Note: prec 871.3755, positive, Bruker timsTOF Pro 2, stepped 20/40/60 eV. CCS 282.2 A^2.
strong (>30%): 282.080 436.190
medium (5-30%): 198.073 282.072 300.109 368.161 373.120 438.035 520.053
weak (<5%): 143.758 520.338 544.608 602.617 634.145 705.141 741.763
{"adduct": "[2M+H]+", "formula": "C21H29N3O5S", "smiles": "COc1ccc(C(=O)N2CCN(C(=O)C3CC3)CC2)cc1S(=O)(=O)NC1CCCC1"}
